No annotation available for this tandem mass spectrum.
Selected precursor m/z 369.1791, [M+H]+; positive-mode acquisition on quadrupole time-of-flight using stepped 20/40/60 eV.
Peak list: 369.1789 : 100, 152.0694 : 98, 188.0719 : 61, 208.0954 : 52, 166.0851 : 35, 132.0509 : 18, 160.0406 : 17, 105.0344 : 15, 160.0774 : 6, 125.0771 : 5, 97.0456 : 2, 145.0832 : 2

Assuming [M+H]+, subtracting the adduct gives 369.1791 - 1.0073 = 368.1718 Da for the neutral.
Even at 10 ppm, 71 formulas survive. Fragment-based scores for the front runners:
C14H21FN8O3 -0.7 ppm, 100%
C19H23F3N2O2 +1.8 ppm, 100%
C17H20N8O2 +2.4 ppm, 99%
NOTE: C19H23F3N2O2 and C14H21FN8O3 tie on coverage -> reporting C19H23F3N2O2 (+1.8 ppm, RDBE 8)
Major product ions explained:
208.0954 C9H13F3NO+, loss of C10H11NO
188.0719 C11H10NO2+, loss of C8H14F3N
160.0406 C9H6NO2+, loss of C10H18F3N
152.0694 C6H9F3N+, loss of C13H15NO2
Fragmentation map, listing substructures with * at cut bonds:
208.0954 *C(=O)N1CCC(C(F)(F)F)C(C)(C)C1
188.0719 *C(=O)c1cc2ccc(OCC)cc2[nH]1
160.0406 *Oc1ccc2cc(C(*)=O)[nH]c2c1
Our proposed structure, CCOc1ccc2cc(C(=O)N3CCC(C(F)(F)F)C(C)(C)C3)[nH]c2c1, matches the formula C19H23F3N2O2.
